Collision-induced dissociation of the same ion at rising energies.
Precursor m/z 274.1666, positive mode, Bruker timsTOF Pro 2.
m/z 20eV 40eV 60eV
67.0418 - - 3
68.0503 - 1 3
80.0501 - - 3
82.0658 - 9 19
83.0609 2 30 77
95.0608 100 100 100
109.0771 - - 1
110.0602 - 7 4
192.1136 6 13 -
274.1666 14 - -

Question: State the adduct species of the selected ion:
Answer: [M+H]+
Question: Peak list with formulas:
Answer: 192.1136 C10H14N3O+; 95.0608 C5H7N2+; 83.0609 C4H7N2+; 82.0658 C5H8N+
Question: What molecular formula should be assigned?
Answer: C14H19N5O
Question: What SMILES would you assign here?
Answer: Cn1cncc1CN1CCC(c2nc(C3CC3)no2)C1
